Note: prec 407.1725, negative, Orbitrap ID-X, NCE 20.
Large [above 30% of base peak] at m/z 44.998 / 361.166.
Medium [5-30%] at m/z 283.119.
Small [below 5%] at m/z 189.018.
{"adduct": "[M+HCOO]-", "neutral_mass": "362.1743", "candidate_formulas": "C21H22N4O2 (+0.1 ppm), C11H28FN4O6P (+3.4 ppm), C20H26O6 (+3.8 ppm); 35 CHNOPSFCl formulas within 5 ppm", "formula": "C21H22N4O2", "precursor_ion": "C22H23N4O4-", "fragments": "361.166 C21H21N4O2-; 283.119 C15H15N4O2-", "smiles": "c1ccccc1C(O)C1(CNC(=O)c2cn(C)nc2-c2cccnc2)CC1"}
